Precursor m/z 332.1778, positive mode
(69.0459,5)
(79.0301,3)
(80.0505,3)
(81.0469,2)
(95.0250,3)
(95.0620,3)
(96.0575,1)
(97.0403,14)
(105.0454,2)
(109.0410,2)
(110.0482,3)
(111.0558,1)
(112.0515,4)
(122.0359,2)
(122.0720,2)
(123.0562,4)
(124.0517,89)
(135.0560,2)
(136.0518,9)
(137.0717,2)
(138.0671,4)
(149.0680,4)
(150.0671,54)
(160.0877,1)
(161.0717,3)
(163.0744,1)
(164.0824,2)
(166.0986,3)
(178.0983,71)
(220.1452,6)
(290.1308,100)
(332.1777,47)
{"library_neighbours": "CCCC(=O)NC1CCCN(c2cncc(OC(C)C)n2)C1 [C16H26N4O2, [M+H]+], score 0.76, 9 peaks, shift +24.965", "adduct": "[M+H]+", "formula": "C18H22FN3O2", "groups": "benzene ring, piperidine, aryl fluoride", "smiles": "CC(C)Oc1nccnc1N1CCC(Oc2ccc(F)cc2)CC1", "instrument": "Bruker timsTOF Pro 2", "collision_energy": "20/40/60 eV combined", "ccs": "182.4"}
